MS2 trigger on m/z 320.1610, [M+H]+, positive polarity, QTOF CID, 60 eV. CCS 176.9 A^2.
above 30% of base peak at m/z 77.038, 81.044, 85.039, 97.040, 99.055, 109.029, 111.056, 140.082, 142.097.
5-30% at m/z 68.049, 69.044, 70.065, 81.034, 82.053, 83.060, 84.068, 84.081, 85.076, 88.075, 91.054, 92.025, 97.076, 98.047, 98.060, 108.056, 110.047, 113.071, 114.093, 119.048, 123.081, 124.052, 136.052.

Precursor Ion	C16H22N3O4+
Fragments	140.082 C6H10N3O+, 111.056 C5H7N2O+, 109.029 C6H5O2+, 99.055 C4H7N2O+, 97.040 C4H5N2O+, 85.039 C3H5N2O+, 81.044 C4H5N2+, 77.038 C6H5+
Diagnostic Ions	77.038 = phenyl
Formula	C16H21N3O4
Rdbe	8
Groups	amide, methoxy, urea, benzene ring, piperazine
Smiles	COc1ccc(OC(C)C(=O)N2CCN3C(=O)NCC3C2)cc1
